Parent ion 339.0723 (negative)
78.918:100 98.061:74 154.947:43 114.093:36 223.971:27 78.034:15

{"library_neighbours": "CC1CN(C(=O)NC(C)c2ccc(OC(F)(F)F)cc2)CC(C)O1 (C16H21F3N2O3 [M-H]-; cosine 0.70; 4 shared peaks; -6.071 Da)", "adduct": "[M-H]-", "neutral_mass": "340.0786", "formula": "C15H21BrN2O2", "fragments": "223.971 C9H7BrNO-, 114.093 C6H12NO-, 98.061 C5H8NO-, 78.918 Br-, 78.034 C5H4N-", "smiles": "CC(NC(=O)N1CCCC(C)(O)C1)c1ccc(Br)cc1", "instrument": "Bruker timsTOF Pro 2", "collision_energy": "40 eV", "ccs": "174.0"}
